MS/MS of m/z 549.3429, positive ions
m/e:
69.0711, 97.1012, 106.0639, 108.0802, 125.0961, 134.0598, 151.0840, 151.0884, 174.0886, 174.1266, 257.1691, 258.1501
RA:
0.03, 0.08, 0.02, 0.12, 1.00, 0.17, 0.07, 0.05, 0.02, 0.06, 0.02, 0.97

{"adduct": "[2M+H]+", "formula": "C16H22N2O2", "fragments": "258.1501 C16H20NO2+; 134.0598 C8H8NO+; 125.0961 C8H13O+", "name": "4-methyl-3-(2,2,3,3-tetramethylcyclopropaneamido)benzamide", "smiles": "Cc1ccc(C(N)=O)cc1NC(=O)C1C(C)(C)C1(C)C", "instrument": "Bruker timsTOF Pro 2", "collision_energy": "60 eV", "ccs": "243.5"}
